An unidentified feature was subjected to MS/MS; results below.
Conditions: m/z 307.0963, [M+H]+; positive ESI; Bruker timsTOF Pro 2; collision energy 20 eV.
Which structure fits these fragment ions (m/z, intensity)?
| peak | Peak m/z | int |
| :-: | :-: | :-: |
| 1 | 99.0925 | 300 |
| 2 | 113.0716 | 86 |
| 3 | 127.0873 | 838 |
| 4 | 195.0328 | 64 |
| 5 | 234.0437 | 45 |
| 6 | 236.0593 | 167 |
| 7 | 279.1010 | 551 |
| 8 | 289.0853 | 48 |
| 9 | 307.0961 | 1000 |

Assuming [M+H]+, what neutral mass results? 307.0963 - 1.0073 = 306.0890 Da.
Only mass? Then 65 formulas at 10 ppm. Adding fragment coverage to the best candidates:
C9H12F2N6O4 +0.7 ppm, 86%
C11H18N2O6S +1.5 ppm, 86%
C14H15ClN4O2 +2.2 ppm, 86%
C13H15N4O3P +2.8 ppm, 86%
C12H11FN6O3 +4.4 ppm, 86%
Candidates C14H15ClN4O2 and C9H12F2N6O4 explain the spectrum equally; C14H15ClN4O2 is correct (+2.2 ppm, RDBE 9).
Reading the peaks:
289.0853 C14H14ClN4O+, loss of water (H2O)
279.1010 C13H16ClN4O+, loss of carbon monoxide (CO)
236.0593 C11H11ClN3O+, loss of C3H5NO
234.0437 C11H9ClN3O+, loss of C3H7NO
195.0328 C9H8ClN2O+, loss of C5H8N2O
127.0873 C6H11N2O+, loss of C8H5ClN2O
113.0716 C5H9N2O+, loss of C9H7ClN2O
99.0925 C5H11N2+, loss of C9H5ClN2O2
Here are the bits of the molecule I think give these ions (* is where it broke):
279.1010 *CN(CCN(*)C)Cc1nc2ccc(Cl)cc2c(=O)[nH]1
195.0328 *Cc1nc2ccc(Cl)cc2c(=O)[nH]1
127.0873 *CN1CCN(C)C(=O)C1
113.0716 *N1CCN(C)C(=O)C1
In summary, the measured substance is CN1CCN(Cc2nc3ccc(Cl)cc3c(=O)[nH]2)CC1=O, of composition C14H15ClN4O2.
Remember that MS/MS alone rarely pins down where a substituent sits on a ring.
